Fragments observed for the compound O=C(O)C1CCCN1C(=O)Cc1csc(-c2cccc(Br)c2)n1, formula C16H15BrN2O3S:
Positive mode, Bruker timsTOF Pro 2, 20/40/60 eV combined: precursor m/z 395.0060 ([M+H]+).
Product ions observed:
strong (>30%): 395.006 349.001 251.948
medium (5-30%): 297.954 279.943 181.961 116.071 70.066
weak (<5%): 70.996
CCS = 181.6
